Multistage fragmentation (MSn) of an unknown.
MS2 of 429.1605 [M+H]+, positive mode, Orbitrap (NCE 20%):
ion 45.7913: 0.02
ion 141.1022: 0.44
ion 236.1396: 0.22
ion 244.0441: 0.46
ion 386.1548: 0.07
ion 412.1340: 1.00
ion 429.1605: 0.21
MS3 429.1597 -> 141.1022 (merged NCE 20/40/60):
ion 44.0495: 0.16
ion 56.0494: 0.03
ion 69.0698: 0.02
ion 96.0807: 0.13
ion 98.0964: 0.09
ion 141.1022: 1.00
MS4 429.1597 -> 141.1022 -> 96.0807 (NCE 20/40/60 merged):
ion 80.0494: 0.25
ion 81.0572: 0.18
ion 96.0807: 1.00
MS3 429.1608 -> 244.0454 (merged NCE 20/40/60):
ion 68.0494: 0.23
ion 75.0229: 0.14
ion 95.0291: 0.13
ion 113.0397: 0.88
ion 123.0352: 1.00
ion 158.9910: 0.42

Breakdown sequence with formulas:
C18H26FN4O5S+ -(C11H13FN2O4S)-> C7H13N2O+ -(CH3NO)-> C6H10N+
C18H26FN4O5S+ -(C8H15N3O2)-> C10H11FNO3S+
Write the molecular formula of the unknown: C18H25FN4O5S. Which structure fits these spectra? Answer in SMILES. NC(=O)N1CCCC(CNC(=O)C2CC(O)CN2S(=O)(=O)c2ccc(F)cc2)C1.
